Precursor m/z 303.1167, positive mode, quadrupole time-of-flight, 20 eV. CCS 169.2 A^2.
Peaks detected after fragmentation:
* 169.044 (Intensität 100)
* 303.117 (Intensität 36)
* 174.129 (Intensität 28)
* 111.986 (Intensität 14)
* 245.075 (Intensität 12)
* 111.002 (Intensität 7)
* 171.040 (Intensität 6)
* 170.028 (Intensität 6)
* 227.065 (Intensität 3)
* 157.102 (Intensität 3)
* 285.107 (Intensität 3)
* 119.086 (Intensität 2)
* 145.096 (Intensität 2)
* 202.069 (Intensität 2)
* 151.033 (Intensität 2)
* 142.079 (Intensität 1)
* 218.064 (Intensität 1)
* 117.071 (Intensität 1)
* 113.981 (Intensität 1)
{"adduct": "[M+H]+", "neutral_mass": "302.1089", "formula": "C16H18N2O2S", "smiles": "Cc1ccccc1C1CN(C(=O)c2cscn2)C(C)CO1"}
